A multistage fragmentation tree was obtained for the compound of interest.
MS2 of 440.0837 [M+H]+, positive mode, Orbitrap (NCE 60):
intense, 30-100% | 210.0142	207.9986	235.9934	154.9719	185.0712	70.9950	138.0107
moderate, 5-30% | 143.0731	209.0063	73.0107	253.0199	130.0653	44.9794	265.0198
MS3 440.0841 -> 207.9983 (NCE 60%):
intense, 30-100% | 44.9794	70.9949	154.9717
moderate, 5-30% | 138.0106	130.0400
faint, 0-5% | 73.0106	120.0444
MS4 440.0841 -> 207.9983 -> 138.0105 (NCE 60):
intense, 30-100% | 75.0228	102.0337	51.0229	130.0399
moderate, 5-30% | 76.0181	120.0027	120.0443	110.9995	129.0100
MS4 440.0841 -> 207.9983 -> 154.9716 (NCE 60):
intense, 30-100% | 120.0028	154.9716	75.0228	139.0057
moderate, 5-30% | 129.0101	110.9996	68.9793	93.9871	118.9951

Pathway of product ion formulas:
C22H19ClN3O3S+ -(C12H12N2O3)-> C10H7ClNS+ -(C3H3N)-> C7H4ClS+
Formula	C22H18ClN3O3S
Class	Amino acids, peptides, and analogues
Smiles	Cc1nc(-c2ccccc2Cl)sc1C(=O)NC(Cc1c[nH]c2ccccc12)C(=O)O
